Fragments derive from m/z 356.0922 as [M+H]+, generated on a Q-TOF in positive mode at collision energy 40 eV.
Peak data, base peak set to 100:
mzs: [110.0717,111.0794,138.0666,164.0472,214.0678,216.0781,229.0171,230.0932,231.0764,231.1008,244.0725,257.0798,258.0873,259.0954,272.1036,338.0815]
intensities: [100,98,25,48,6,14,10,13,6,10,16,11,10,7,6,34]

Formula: C14H17N3O6S
Smiles: COc1cc(S(=O)(=O)Nc2cc(C)n(C)n2)cc(C(=O)O)c1OC
